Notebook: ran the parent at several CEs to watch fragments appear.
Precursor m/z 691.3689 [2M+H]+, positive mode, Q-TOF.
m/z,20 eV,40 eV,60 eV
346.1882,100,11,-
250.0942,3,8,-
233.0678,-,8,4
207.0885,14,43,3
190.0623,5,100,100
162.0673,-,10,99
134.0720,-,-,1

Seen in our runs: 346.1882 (C17H24N5O3+) tops the low-energy scan, 190.0623 (C9H8N3O2+) tops the high-energy scan.
FRAGMENTS	346.1882 C17H24N5O3+; 207.0885 C9H11N4O2+; 190.0623 C9H8N3O2+; 162.0673 C8H8N3O+
FORMULA	C17H23N5O3
SMILES	Cc1nn(CC(=O)NC(=O)NC2CCCCC2C)c(=O)c(C#N)c1C
NAME	1-[2-(5-cyano-3,4-dimethyl-6-oxo-1,6-dihydropyridazin-1-yl)acetyl]-3-(2-methylcyclohexyl)urea
